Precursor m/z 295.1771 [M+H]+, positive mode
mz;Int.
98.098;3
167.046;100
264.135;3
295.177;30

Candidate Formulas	C14H22N4O3 (+2.2 ppm), C9H23ClN8O (+5.1 ppm), C8H23N8O2P (+5.7 ppm); 13 CHNOPSFCl formulas within 10 ppm
Formula	C14H22N4O3
Neutral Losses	CH5N (methylamine) to 264.135
Rdbe	6
Smiles	CNCC1CCN(C(=O)c2c(OC)ncnc2OC)CC1
Name	{[1-(4,6-dimethoxypyrimidine-5-carbonyl)piperidin-4-yl]methyl}(methyl)amine
Instrument	Bruker timsTOF Pro 2
Collision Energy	20 eV
Ccs	165.1
